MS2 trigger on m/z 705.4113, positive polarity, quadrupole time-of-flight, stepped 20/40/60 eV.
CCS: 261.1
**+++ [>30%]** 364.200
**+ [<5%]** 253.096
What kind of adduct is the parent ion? [2M+Na]+. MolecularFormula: C20H27N3O2. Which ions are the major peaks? 364.200 C20H27N3NaO2+; 253.096 C13H14N2NaO2+. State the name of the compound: N-{3-[({[(cyclohex-3-en-1-yl)methyl]carbamoyl}amino)methyl]phenyl}cyclobutanecarboxamide. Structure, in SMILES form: O=C(NCc1cccc(NC(=O)C2CCC2)c1)NCC1CC=CCC1.
